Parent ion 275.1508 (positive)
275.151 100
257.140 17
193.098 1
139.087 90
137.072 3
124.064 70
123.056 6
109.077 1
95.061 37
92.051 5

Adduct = [M+H]+
Formula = C14H18N4O2
Fragments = 139.087 C7H11N2O+; 124.064 C6H8N2O+; 95.061 C5H7N2+
Smiles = COc1ccc(C)nc1NC(=O)CCc1cnn(C)c1
Instrument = Bruker timsTOF Pro 2
Collision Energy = 20/40/60 eV combined
Ccs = 159.8
